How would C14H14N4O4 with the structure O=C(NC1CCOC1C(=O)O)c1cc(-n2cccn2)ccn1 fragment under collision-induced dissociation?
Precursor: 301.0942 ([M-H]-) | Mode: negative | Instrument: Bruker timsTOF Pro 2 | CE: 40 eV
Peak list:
67.0291 (12, C3H3N2-), 93.0435 (4), 117.0450 (34, C7H5N2-), 119.0601 (2, C7H7N2-), 142.0403 (11, C8H4N3-), 144.0559 (19, C8H6N3-), 145.0411 (5, C8H5N2O-), 147.0562 (26, C8H7N2O-), 157.0774 (2, C10H9N2-), 159.0555 (4, C9H7N2O-), 160.0519 (100), 174.0687 (3, C9H8N3O-), 187.0618 (46, C9H7N4O-), 200.0835 (3, C11H10N3O-), 202.0573 (2), 202.0627 (6), 230.0916 (20), 301.0953 (5, C14H13N4O4-)
